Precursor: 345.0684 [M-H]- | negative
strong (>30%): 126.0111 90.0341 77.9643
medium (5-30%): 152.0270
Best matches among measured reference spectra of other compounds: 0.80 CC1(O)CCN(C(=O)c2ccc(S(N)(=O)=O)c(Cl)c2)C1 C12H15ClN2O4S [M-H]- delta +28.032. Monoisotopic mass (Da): 346.0754. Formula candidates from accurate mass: C14H19ClN2O4S (+0.8 ppm), C11H17ClF6O3 (-3.9 ppm), C9H13F3N4O7 (+5.9 ppm), C20H14ClF3 (+6.0 ppm), C14H19ClF4OS (-7.1 ppm); 114 CHNOPSFCl formulas within 10 ppm. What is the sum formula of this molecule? C14H19ClN2O4S. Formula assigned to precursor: C14H18ClN2O4S-. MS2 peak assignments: 152.0270 C8H7ClN-; 126.0111 C6H5ClN-; 77.9643 NO2S-. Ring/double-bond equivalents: 6. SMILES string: CC1(C)CC(NC(=O)c2ccc(S(N)(=O)=O)c(Cl)c2)CCO1. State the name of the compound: 3-chloro-N-(2,2-dimethyloxan-4-yl)-4-sulfamoylbenzamide. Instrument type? Bruker timsTOF Pro 2. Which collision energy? 60 eV. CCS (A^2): 198.6.
